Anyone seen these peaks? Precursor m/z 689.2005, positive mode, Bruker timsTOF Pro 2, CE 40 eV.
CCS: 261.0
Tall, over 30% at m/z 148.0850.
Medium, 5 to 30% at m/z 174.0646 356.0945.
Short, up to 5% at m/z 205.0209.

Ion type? [2M+Na]+
Which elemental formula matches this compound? C15H16FN5OS
Looking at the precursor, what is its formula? C30H32F2N10NaO2S2+
Formula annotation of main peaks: 148.0850 C6H11N3Na+
SMILES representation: Cc1cc2sc(NC(=O)NCCc3ccn(C)n3)nc2cc1F
